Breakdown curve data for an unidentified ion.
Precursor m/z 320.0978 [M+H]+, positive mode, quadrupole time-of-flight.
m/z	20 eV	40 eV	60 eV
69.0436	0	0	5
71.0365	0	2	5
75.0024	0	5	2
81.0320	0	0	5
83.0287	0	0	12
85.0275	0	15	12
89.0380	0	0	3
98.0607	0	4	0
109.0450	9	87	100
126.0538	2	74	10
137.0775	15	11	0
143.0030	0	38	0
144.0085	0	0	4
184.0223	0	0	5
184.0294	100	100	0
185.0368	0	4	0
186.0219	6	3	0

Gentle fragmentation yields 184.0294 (C5H6N5OS+) as the main ion, while stronger fragmentation makes 109.0450 (C7H6F+) the main ion.
Fragments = 184.0294 C5H6N5OS+; 137.0775 C9H10F+; 109.0450 C7H6F+
Formula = C14H14FN5OS
Smiles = CCC(Sc1nnc2nc(O)c(C)nn12)c1ccc(F)cc1
